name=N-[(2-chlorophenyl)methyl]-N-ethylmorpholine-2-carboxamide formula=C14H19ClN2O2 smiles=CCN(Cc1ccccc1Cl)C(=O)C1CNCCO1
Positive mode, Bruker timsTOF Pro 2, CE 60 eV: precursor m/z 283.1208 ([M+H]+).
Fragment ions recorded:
LARGE [over 30%]: m/z 125.0156 89.0388
MEDIUM [5 to 30%]: m/z 98.9998 86.0603
